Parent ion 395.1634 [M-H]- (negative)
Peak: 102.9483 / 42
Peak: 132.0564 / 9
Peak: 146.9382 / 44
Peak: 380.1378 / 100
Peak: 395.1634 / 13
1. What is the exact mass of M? 396.1699
2. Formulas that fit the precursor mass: C22H33ClS2 (-1.4 ppm), C25H23F3O (+1.5 ppm), C23H20N6O (+2.1 ppm), C12H28N8O3S2 (-4.8 ppm); 59 CHNOPSFCl formulas within 5 ppm
3. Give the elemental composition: C23H20N6O
4. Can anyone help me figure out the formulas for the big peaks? 380.1378 C22H16N6O-, 132.0564 C7H6N3-
5. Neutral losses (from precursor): CH3 (a methyl radical) to 380.1378
6. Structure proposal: COc1cccc2c(NCc3ccccc3)nc(-n3c(N)nc4ccccc43)nc12
7. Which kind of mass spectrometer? Orbitrap ID-X
8. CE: NCE 45
